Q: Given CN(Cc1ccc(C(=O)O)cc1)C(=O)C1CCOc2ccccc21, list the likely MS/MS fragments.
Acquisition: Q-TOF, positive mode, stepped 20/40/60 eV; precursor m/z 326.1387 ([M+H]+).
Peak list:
[
326.139,1000 (C19H20NO4+)
135.045,691 (C8H7O2+)
107.050,674 (C7H7O+)
133.066,346 (C9H9O+)
308.129,209 (C19H18NO3+)
105.071,138 (C8H9+)
77.040,105 (C6H5+)
267.102,104 (C17H15O3+)
166.087,89 (C9H12NO2+)
79.055,35 (C6H7+)
148.077,32 (C9H10NO+)
]
